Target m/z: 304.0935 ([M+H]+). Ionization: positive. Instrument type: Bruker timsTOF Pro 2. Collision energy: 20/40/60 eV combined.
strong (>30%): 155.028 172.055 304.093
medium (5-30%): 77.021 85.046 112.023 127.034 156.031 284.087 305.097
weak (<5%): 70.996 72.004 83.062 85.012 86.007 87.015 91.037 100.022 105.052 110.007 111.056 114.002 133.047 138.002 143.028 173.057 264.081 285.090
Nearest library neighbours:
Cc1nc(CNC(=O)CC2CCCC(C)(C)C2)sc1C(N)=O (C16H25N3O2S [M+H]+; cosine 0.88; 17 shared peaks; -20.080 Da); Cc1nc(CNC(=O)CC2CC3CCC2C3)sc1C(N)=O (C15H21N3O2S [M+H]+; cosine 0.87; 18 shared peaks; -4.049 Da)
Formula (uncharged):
C12H15F2N3O2S
Write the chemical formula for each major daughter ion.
284.087 C12H15FN3O2S+; 105.052 C5H7F2+; 91.037 C4H5F2+; 85.046 C5H6F+; 77.021 C3H3F2+
Best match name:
2-{[2-(3,3-difluorocyclobutyl)acetamido]methyl}-4-methyl-1,3-thiazole-5-carboxamide
Structure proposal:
FC1(F)CC(CC(=O)NCc2nc(C)c(C(N)=O)s2)C1
